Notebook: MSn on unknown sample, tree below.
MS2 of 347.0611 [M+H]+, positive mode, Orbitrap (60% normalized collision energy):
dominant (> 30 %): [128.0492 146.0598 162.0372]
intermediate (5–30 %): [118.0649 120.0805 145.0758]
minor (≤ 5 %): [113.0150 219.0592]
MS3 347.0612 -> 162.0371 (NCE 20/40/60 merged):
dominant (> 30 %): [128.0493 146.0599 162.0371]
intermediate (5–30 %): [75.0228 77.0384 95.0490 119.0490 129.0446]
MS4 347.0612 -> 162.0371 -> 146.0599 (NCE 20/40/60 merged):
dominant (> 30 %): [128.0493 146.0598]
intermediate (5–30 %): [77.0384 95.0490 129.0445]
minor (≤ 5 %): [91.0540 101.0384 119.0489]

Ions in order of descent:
C17H16ClN2O2S+ -(C8H8ClNO2)-> C9H8NS+
Suggest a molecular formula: C17H15ClN2O2S
Canonical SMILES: O=C(COc1ccccc1Cl)NC(=S)N1CCc2ccccc21
